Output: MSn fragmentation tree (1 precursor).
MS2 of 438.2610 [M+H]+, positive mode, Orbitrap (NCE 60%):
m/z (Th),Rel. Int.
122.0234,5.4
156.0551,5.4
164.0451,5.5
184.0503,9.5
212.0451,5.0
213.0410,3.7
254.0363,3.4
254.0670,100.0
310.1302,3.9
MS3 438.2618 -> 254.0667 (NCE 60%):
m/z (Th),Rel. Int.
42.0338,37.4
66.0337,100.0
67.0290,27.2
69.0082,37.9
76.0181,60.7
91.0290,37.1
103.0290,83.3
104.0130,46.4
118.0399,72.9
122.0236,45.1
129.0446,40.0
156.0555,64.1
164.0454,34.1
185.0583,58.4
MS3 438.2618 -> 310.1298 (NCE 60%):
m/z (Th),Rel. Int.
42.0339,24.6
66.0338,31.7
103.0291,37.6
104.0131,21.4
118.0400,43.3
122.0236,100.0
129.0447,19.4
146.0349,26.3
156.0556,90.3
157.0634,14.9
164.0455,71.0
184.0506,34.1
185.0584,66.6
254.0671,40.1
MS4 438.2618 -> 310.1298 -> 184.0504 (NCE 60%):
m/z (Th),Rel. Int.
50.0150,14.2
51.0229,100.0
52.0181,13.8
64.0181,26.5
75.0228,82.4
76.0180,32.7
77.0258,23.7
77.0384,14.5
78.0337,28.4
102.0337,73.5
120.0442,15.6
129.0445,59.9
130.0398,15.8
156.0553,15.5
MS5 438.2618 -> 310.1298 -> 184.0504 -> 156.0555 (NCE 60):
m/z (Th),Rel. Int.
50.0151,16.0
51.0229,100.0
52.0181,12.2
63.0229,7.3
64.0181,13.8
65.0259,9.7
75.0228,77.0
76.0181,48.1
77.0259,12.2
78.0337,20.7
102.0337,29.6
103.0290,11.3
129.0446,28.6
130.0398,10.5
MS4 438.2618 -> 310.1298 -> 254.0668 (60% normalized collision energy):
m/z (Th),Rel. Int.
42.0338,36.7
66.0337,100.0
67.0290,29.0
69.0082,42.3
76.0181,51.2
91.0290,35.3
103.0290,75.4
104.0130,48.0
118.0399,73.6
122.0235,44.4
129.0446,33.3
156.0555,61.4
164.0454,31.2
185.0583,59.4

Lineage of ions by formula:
C23H32N7O2+ -(C11H24N2)-> C12H8N5O2+
C23H32N7O2+ -(C7H16N2)-> C16H16N5O2+ -(C6H10N2O)-> C10H6N3O+ -(CO)-> C9H6N3+
C23H32N7O2+ -(C7H16N2)-> C16H16N5O2+ -(C4H8)-> C12H8N5O2+
{"formula": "C23H31N7O2", "class": "Organoheterocyclic compounds > Pyridines and derivatives > Pyrazolylpyridines", "smiles": "CCCN1CCN(C(=O)c2cnn(-c3cc(-c4nc(C(C)(C)C)no4)ccn3)c2C)CC1"}
